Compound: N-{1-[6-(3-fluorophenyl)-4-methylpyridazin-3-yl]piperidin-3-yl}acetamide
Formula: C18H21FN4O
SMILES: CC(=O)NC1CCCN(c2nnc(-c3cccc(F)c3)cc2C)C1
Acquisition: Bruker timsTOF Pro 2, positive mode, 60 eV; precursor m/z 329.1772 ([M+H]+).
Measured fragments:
strong (>30%): 84.081 [C5H10N+] 187.068 [C11H8FN2+] 242.109 [C14H13FN3+] 228.094 [C13H11FN3+] 216.094 [C12H11FN3+] 95.029 [C6H4F+] 160.056
medium (5-30%): 270.141 [C16H17FN3+] 204.094 [C11H11FN3+] 189.083 [C11H10FN2+] 227.087 107.061 [C6H7N2+]
CCS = 179.8
